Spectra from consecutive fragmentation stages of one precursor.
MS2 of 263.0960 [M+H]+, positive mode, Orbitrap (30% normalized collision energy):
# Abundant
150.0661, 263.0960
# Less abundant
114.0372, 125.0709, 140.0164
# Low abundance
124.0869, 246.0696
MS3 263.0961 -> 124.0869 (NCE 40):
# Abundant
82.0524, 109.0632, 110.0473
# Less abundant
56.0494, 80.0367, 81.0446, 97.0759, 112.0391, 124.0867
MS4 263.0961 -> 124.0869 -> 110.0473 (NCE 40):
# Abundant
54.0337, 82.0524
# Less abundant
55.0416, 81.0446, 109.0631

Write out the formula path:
C12H15N4OS+ -(C6H5NOS)-> C6H10N3+
{"formula": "C12H14N4OS", "smiles": "Cc1nc(C)sc1C(=O)Nc1ccc(NC)nc1"}
